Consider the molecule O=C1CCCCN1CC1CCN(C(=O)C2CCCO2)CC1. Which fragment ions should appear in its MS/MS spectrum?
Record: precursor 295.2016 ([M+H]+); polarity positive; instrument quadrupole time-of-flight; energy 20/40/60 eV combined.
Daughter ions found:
- major (above 30% of base peak): 98.097 [C6H12N+]	197.165 [C11H21N2O+]	295.202 [C16H27N2O3+]
- moderate (5-30%): 71.049 [C4H7O+]	84.081 [C5H10N+]	112.076 [C6H10NO+]	180.138 [C11H18NO+]
- minor (below 5%): 100.076 [C5H10NO+]	267.208 [C15H27N2O2+]	277.191 [C16H25N2O2+]
Ion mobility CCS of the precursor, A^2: 168.7
